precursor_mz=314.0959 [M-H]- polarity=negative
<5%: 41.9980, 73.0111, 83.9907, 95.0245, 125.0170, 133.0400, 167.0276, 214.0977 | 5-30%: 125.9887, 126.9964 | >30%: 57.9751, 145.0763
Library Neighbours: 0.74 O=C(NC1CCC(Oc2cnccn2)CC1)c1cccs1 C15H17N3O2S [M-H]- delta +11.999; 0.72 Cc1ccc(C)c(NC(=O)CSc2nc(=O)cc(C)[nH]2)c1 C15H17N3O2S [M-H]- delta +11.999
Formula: C16H17N3O2S
Diagnostic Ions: 41.9980 = cyanate
Groups: amide; thioether; benzene ring; pyrimidine
Smiles: Cc1cccc(C)c1NC(=O)CC1CSc2nccc(=O)n21
Instrument: Orbitrap ID-X
Collision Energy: 60% (normalized)
